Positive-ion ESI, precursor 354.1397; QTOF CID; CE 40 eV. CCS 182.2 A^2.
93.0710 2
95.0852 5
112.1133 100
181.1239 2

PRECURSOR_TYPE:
[M+Na]+
Molecular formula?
C15H20F3N3O2
Name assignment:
N-{1-[5-(trifluoromethyl)-1,2,4-oxadiazol-3-yl]cycloheptyl}cyclobutanecarboxamide
Structure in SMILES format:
O=C(NC1(c2noc(C(F)(F)F)n2)CCCCCC1)C1CCC1
